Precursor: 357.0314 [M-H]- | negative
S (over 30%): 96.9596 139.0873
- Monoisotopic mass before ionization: 358.0390
- Possible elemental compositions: C14H15ClN2O5S (-1.0 ppm), C10H11ClF4N6S (-1.1 ppm), C7H14F4N4O4S2 (-1.6 ppm), C9H9F3N4O8 (+4.0 ppm), C13H12F2N4O2S2 (+4.8 ppm); 82 CHNOPSFCl formulas within 5 ppm
- Write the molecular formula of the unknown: C14H15ClN2O5S
- Resolved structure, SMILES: S(=O)(=O)(c1ccc(C(=O)O)c(Cl)c1)N1CC(=O)N(CC2CC2)C1
- Name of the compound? 2-chloro-4-{[3-(cyclopropylmethyl)-4-oxoimidazolidin-1-yl]sulfonyl}benzoic acid
- Instrument: Orbitrap ID-X
- CE: NCE 60
